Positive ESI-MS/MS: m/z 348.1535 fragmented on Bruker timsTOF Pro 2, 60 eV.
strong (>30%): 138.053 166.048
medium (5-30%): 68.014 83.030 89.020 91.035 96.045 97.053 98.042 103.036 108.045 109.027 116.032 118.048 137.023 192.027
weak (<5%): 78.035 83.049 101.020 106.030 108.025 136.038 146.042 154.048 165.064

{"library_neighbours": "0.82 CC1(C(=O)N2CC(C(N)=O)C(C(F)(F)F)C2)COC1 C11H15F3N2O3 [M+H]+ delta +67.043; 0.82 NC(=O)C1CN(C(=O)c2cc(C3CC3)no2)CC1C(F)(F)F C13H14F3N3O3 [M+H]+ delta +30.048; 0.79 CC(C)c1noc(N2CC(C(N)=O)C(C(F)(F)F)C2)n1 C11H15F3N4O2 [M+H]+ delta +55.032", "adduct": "[M+H]+", "candidate_formulas": "C15H20F3N3O3 (+1.6 ppm), C10H24ClF2N7S (-2.4 ppm), C13H25N5O2S2 (+3.6 ppm), C23H19F2N (-6.7 ppm), C10H23F2N5O4S (+6.7 ppm); 61 CHNOPSFCl formulas within 10 ppm", "formula": "C15H20F3N3O3", "fragments": "166.048 C6H7F3NO+; 138.053 C5H7F3N+; 118.048 C5H6F2N+; 103.036 C5H5F2+; 89.020 C4H3F2+", "smiles": "CCC(CC)c1cc(C(=O)N2CC(C(N)=O)C(C(F)(F)F)C2)on1"}
